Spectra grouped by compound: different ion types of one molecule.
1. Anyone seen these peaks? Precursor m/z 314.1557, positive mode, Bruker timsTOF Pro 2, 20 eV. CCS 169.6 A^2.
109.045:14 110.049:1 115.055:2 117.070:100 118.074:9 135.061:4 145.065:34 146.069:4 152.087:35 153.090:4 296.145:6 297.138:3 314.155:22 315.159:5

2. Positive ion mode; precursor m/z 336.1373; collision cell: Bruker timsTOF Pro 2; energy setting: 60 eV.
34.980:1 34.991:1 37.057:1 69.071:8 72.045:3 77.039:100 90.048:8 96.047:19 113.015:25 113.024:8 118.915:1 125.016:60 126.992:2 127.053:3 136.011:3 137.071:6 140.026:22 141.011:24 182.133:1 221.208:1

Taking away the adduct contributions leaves 313.1484 from 314.1557 as [M+H]+; 313.1481 from 336.1373 as [M+Na]+.
1. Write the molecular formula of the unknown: C19H20FNO2
2. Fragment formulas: from the [M+H]+ precursor, 296.145 C19H19FNO+, 152.087 C9H11FN+, 145.065 C10H9O+, 117.070 C9H9+, 109.045 C7H6F+
3. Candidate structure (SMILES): O=C(NC(CO)Cc1ccc(F)cc1)C1(c2ccccc2)CC1
